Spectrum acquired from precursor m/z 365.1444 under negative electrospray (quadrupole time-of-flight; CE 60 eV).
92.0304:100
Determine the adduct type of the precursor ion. [M+HCOO]-
Formula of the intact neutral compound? C13H19F3N4O2
Resolved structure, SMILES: Cc1c(C2OCCC2NC(=O)NC(C)C(F)(F)F)cnn1C
